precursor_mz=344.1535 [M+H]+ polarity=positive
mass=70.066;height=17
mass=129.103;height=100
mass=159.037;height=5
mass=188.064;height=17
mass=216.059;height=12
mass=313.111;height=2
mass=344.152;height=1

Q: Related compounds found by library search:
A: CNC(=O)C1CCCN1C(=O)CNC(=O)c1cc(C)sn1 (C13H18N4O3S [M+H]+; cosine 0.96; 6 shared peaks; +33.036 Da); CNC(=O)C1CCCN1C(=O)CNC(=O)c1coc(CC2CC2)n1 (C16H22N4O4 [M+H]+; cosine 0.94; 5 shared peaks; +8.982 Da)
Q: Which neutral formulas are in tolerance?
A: C17H21N5OS (-1.3 ppm), C14H19F2N5O3 (+1.8 ppm), C19H22ClN3O (+3.2 ppm), C14H27F2NO2S2 (+3.2 ppm), C9H20ClF2N9O (+4.3 ppm); 50 CHNOPSFCl formulas within 10 ppm
Q: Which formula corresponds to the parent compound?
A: C14H19F2N5O3
Q: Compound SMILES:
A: CNC(=O)C1CCCN1C(=O)CNC(=O)c1cc(C(F)F)n(C)n1
Q: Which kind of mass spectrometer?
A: Bruker timsTOF Pro 2
Q: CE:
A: 20 eV
Q: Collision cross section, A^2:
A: 180.1
